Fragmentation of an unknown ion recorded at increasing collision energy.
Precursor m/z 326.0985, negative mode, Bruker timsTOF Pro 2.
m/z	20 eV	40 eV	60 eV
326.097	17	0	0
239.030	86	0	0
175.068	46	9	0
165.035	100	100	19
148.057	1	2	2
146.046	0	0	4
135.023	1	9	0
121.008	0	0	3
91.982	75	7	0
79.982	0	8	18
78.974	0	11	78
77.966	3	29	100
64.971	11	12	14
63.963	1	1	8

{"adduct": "[M-H]-", "formula": "C14H18FN3O3S", "smiles": "N(CCc1c[nH]c2cc(F)ccc12)S(=O)(=O)N1CCOCC1"}
